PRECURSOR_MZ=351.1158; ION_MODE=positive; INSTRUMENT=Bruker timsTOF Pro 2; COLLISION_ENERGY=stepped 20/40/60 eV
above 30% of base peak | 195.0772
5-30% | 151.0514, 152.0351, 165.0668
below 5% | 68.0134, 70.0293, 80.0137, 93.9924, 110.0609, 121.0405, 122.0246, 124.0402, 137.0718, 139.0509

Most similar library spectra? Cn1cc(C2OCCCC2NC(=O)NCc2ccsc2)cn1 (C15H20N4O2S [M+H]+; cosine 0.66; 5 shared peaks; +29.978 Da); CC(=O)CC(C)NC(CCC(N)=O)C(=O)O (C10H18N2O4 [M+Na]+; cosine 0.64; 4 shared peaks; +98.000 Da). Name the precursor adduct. [M+H]+. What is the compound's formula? C17H16F2N2O4. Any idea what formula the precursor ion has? C17H17F2N2O4+. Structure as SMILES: c1c(F)cc(F)cc1C1COCCN1C(=O)c1noc2c1COCC2.
